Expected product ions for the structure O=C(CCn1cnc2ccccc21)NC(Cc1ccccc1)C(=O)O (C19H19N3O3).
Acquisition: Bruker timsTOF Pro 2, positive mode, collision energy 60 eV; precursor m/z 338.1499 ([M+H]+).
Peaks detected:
131.0610: 19 "C8H7N2+"
128.0499: 61 "C9H6N+"
120.0812: 14 "C8H10N+"
119.0607: 53 "C7H7N2+"
118.0530: 50 "C7H6N2+"
107.0495: 18
105.0701: 10 "C8H9+"
103.0546: 100 "C8H7+"
91.0546: 27 "C7H7+"
79.0545: 47 "C6H7+"
77.0388: 33 "C6H5+"
Ion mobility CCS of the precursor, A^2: 177.0
